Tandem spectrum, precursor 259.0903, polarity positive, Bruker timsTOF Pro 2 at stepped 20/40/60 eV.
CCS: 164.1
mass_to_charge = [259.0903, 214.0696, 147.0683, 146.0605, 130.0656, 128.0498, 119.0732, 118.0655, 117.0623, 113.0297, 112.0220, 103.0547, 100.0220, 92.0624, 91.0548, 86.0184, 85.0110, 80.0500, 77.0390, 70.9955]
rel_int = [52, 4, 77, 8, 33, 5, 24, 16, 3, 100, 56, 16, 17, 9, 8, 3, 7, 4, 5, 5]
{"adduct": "[M+H]+", "formula": "C14H14N2OS", "groups": "amide, benzene ring, thiazole", "smiles": "Cc1ncsc1CNC(=O)C1Cc2ccccc21"}
